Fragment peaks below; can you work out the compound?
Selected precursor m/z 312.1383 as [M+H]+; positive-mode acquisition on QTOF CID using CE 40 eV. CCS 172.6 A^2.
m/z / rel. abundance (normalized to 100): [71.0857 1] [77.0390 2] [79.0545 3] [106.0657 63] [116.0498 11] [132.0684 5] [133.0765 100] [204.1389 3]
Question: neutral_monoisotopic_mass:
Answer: 311.1304
Question: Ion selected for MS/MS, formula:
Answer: C14H22N3O3S+
Question: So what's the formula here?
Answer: C14H21N3O3S
Question: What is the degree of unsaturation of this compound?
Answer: 6
Question: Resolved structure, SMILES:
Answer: CCC(CC)C(=O)Nc1ccc2c(c1)N(S(N)(=O)=O)CC2
Question: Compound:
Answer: 2-ethyl-N-(1-sulfamoyl-2,3-dihydro-1H-indol-6-yl)butanamide
